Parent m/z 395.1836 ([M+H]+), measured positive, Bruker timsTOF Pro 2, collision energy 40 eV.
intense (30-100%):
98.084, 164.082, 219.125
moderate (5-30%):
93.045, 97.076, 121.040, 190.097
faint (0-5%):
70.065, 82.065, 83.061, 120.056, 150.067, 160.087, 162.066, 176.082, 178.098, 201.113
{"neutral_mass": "394.1753", "formula": "C20H22N6O3", "precursor_ion": "C20H23N6O3+", "smiles": "COc1ccc(-c2noc(CN3CCN(C(=O)c4cnc(C)cn4)CC3)n2)cc1", "name": "2-(4-{[3-(4-methoxyphenyl)-1,2,4-oxadiazol-5-yl]methyl}piperazine-1-carbonyl)-5-methylpyrazine"}
